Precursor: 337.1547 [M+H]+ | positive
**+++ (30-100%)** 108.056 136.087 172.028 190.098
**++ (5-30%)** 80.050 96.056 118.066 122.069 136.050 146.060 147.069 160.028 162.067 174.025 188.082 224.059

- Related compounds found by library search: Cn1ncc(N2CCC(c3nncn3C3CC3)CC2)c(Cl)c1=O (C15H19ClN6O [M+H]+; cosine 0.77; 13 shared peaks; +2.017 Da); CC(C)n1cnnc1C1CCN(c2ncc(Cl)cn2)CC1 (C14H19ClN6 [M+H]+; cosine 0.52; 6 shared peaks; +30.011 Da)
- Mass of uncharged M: 336.1465
- Formula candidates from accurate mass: C11H22FN6O3P (-0.2 ppm), C15H21ClN6O (+2.6 ppm), C17H27ClF2S (-4.7 ppm); 53 CHNOPSFCl formulas within 10 ppm
- Which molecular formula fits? C15H21ClN6O
- Which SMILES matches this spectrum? CC(C)n1cnnc1C1CCN(c2cnn(C)c(=O)c2Cl)CC1
- Instrument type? Bruker timsTOF Pro 2
- Which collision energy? 60 eV
- Collision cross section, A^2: 179.2
